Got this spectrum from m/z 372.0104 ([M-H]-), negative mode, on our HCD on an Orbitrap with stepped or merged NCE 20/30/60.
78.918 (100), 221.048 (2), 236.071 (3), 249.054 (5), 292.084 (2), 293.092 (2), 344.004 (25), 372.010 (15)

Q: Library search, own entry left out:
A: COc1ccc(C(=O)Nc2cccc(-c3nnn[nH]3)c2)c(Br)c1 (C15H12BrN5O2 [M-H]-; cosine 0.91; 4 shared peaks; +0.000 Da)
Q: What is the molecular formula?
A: C15H12BrN5O2
Q: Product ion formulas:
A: 78.918 Br-
Q: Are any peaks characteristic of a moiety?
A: 78.918 = bromide
Q: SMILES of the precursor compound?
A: COc1ccc(Br)c(C(=O)Nc2cccc(-c3nn[nH]n3)c2)c1
Q: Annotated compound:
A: 2-bromo-5-methoxy-N-[3-(1H-1,2,3,4-tetrazol-5-yl)phenyl]benzamide
